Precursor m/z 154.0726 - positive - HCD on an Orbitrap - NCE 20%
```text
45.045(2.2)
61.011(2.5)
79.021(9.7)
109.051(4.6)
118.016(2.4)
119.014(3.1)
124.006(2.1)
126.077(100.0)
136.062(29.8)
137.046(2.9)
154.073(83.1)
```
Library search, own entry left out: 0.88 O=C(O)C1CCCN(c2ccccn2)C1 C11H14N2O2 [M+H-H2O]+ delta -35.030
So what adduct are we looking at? [M+H]+
Formula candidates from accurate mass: C5H7N5O (+1.7 ppm)
Best-fit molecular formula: C5H7N5O
What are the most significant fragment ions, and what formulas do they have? 136.062 C5H6N5+, 126.077 C4H8N5+, 109.051 C4H5N4+
How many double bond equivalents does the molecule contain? 5
Class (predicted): Diazines / Pyrimidines and pyrimidine derivatives
Substructures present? pyrimidine
Proper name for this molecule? FAPy-adenine
Predicted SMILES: Nc1ncnc(N)c1NC=O
